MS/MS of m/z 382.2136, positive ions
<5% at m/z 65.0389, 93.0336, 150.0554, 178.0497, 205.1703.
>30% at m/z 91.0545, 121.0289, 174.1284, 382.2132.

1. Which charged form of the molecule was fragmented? [M+H]+
2. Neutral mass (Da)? 381.2052
3. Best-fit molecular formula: C22H27N3O3
4. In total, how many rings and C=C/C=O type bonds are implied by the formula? 11
5. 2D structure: CN(C(=O)c1ccccc1OCC(N)=O)C1CCN(Cc2ccccc2)CC1
6. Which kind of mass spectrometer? Bruker timsTOF Pro 2
7. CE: 20/40/60 eV combined
8. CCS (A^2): 187.6
